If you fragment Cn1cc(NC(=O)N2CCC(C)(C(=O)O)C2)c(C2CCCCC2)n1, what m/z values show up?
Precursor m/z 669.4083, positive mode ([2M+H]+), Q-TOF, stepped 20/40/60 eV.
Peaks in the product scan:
mz 335.2082 intens 999 / mz 206.1285 intens 323 / mz 130.0859 intens 34 / mz 207.1258 intens 33
